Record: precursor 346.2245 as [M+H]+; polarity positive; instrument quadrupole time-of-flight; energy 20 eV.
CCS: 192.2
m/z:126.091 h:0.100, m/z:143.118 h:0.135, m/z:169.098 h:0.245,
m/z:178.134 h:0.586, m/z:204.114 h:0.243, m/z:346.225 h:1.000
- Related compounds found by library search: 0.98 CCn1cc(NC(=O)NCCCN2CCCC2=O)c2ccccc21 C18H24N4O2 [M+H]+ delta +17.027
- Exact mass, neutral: 345.2165
- What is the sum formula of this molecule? C18H27N5O2
- For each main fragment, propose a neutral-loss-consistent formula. 204.114 C11H14N3O+, 178.134 C10H16N3+, 169.098 C8H13N2O2+, 143.118 C7H15N2O+, 126.091 C7H12NO+
- Top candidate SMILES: O=C(NCCCN1CCCC1=O)Nc1ccc(N2CCCCC2)nc1
